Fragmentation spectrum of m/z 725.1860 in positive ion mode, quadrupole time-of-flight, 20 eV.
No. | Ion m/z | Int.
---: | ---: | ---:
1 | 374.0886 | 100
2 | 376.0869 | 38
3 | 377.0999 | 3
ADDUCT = [2M+Na]+
NEUTRAL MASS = 351.0986
FORMULA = C16H18ClN3O4
